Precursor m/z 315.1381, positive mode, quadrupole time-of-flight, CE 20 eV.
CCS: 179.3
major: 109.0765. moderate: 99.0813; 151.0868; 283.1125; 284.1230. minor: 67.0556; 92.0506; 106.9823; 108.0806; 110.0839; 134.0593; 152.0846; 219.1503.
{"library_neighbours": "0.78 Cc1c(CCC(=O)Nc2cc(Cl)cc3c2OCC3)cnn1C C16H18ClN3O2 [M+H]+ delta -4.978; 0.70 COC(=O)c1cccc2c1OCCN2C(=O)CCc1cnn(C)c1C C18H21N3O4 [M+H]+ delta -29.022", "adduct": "[M+H]+", "formula": "C14H22N2O4S", "precursor_ion": "C14H23N2O4S+", "rdbe": "5", "smiles": "o1nc(C2(OC)CCCC2)nc1CS(=O)(=O)C1CCCC1"}
